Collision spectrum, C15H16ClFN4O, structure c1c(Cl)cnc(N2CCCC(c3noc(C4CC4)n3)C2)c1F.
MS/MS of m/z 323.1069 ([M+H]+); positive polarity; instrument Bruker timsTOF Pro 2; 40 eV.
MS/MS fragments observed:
[109.0770 6]
[129.9861 3]
[156.9974 3]
[159.0129 13]
[183.0126 2]
[185.0285 20]
[210.0240 29]
[211.0372 6]
[213.0599 17]
[238.0547 100]
[255.0817 21]
